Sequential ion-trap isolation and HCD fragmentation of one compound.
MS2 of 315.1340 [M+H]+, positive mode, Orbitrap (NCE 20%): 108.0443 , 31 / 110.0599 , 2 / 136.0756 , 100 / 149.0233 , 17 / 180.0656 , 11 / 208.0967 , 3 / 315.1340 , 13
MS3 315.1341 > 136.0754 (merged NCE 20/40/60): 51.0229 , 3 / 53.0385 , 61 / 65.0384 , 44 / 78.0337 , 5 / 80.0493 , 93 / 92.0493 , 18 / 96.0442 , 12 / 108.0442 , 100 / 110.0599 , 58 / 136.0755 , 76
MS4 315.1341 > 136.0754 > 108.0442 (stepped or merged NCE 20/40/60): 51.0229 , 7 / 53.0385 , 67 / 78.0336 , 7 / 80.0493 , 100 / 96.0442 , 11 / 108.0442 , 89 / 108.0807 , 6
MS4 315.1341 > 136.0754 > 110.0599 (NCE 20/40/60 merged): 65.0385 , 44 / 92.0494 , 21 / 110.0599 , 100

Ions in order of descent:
C17H19N2O4+ -(C9H9NO3)-> C8H10NO+ -(C2H4)-> C6H6NO+
C17H19N2O4+ -(C9H9NO3)-> C8H10NO+ -(C2H2)-> C6H8NO+
{"formula": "C17H18N2O4", "smiles": "CCOc1ncccc1CN(C)C(=O)c1ccc2c(c1)OCO2", "name": "N-[(2-ETHOXYPYRIDIN-3-YL)METHYL]-N-METHYL-2H-1,3-BENZODIOXOLE-5-CARBOXAMIDE"}
